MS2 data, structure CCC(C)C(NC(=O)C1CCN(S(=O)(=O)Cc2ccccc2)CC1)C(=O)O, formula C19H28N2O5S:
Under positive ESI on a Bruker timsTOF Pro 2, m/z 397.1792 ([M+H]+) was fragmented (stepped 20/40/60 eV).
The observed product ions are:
strong (>30%): 333.2184 91.0548 [C7H7+]
medium (5-30%): 351.1746 [C18H27N2O3S+] 289.1226 [C12H21N2O4S+] 271.1116 [C12H19N2O3S+] 241.1555 [C12H21N2O3+] 202.1236 112.0763 [C6H10NO+] 112.0222 [C5H6NS+] 82.0657 [C5H8N+]
weak (<5%): 243.1168 225.1067 [C11H17N2OS+]
Collision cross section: 190.3
